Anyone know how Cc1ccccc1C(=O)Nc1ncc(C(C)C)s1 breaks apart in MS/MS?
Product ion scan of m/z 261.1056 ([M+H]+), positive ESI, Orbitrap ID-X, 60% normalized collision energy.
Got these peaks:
65.0382[5] 91.0537[100][C7H7+] 107.0487[3][C7H7O+] 109.0643[20] 119.0487[46][C8H7O+]
